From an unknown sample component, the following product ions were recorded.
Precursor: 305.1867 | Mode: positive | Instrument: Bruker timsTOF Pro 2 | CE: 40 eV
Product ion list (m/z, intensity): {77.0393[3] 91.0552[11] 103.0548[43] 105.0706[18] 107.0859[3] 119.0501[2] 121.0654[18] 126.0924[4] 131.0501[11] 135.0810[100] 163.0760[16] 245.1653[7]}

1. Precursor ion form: [M+H]+
2. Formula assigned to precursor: C17H25N2O3+
3. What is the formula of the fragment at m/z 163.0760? C10H11O2+
4. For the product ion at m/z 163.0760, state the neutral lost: C7H14N2O
5. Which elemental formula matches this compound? C17H24N2O3
6. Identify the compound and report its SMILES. COC(=O)C(c1ccccc1C)N1CCCC(CC(N)=O)C1
